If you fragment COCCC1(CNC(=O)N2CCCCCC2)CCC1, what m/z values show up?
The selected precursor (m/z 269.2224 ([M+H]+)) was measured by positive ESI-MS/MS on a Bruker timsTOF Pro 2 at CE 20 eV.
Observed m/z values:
83.086: 6 C6H11+; 95.086: 11 C7H11+; 98.097: 6 C6H12N+; 100.113: 36 C6H14N+; 126.092: 100 C7H12NO+; 138.092: 13 C8H12NO+; 143.118: 11 C7H15N2O+; 170.118: 9 C9H16NO2+; 237.197: 47 C14H25N2O+; 269.223: 92 C15H29N2O2+
CCS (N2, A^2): 166.5
